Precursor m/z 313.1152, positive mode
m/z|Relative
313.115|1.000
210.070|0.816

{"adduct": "[M+H]+", "formula": "C13H20N4OS2", "precursor_ion": "C13H21N4OS2+", "groups": "amide; thioether; piperidine", "smiles": "Cc1nnc(N2CCCC(C(=O)N3CCSCC3)C2)s1", "instrument": "Orbitrap ID-X", "collision_energy": "NCE 20%"}
